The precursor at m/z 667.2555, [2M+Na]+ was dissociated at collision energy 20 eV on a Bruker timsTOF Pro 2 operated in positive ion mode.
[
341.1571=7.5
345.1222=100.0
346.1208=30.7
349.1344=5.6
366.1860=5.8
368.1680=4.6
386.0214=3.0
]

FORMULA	C19H18N2O3
